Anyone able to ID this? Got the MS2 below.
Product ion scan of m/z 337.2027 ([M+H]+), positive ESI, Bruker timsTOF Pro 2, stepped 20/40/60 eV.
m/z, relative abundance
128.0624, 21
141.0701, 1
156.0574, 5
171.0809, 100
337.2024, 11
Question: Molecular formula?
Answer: C20H24N4O
Question: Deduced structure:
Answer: COc1ccc2cc(CN3CCC(c4nncn4C)CC3)ccc2c1
Question: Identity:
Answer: 1-[(6-methoxynaphthalen-2-yl)methyl]-4-(4-methyl-4H-1,2,4-triazol-3-yl)piperidine
